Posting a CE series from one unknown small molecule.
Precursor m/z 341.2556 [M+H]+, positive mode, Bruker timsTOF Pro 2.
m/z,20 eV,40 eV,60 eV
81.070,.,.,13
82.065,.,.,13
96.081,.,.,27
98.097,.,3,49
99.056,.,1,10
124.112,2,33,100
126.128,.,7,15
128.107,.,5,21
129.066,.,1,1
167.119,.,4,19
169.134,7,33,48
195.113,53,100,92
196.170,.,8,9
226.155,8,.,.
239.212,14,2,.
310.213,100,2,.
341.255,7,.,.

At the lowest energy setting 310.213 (C16H28N3O3+) is the base peak; at the highest, 124.112 (C8H14N+) is.
1. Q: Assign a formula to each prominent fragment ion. 310.213 C16H28N3O3+; 239.212 C14H27N2O+; 195.113 C10H15N2O2+; 169.134 C9H17N2O+; 167.119 C9H15N2O+; 128.107 C7H14NO+; 126.128 C8H16N+; 124.112 C8H14N+
2. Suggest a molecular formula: C17H32N4O3
3. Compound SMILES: CNC(=O)NC(=O)C(C)N1CCC(CN2CC(C)OC(C)C2)CC1
